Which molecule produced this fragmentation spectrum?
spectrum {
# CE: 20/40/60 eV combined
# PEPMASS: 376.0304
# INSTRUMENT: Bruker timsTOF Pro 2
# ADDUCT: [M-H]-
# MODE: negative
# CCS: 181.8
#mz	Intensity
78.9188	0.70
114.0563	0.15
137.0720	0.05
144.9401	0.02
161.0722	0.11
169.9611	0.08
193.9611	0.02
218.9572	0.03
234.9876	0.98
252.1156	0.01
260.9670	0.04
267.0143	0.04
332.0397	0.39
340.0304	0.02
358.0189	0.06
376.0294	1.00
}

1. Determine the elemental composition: C16H16BrN3O3
2. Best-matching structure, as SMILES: c1nn(-c2ccc(Br)cc2)c(C)c1C(=O)N1CCCC1C(=O)O
